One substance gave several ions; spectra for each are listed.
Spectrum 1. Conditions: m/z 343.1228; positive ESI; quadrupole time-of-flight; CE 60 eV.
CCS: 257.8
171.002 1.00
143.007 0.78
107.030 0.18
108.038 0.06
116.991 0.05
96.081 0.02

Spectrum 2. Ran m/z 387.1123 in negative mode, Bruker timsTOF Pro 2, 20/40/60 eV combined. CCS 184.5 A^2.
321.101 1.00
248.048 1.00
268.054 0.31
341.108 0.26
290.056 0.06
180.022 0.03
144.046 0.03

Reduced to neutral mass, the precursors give 342.1155 from 343.1228 as [M+H]+, 342.1141 from 387.1123 as [M+HCOO]-.
Composition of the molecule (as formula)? C16H20ClFN2O3. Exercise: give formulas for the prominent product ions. from the [M+HCOO]- precursor, 341.108 C16H19ClFN2O3-; 321.101 C16H18ClN2O3-; 290.056 C15H13ClNO3-; 248.048 C13H11ClNO2-; 180.022 C9H7ClNO-. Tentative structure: CNC(=O)CC1(O)CCCN(C(=O)c2ccc(C)c(Cl)c2F)C1.
